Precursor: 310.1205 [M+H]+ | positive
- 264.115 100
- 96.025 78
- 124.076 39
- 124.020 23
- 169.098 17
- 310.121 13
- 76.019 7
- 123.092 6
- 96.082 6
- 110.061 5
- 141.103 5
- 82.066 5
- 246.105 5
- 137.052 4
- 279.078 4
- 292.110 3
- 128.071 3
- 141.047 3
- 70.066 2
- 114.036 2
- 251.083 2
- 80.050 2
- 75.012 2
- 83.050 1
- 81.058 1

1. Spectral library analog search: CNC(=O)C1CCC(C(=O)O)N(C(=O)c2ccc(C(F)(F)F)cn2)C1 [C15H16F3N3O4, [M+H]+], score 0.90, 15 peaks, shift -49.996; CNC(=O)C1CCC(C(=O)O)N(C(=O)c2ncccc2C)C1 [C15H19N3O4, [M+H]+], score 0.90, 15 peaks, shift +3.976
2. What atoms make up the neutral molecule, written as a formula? C14H16FN3O4
3. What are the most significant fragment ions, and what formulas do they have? 264.115 C13H15FN3O2+; 124.020 C6H3FNO+; 96.025 C5H3FN+
4. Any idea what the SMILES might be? CNC(=O)C1CCC(C(=O)O)N(C(=O)c2ccc(F)cn2)C1
5. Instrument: Bruker timsTOF Pro 2
6. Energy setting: stepped 20/40/60 eV
7. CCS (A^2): 164.5
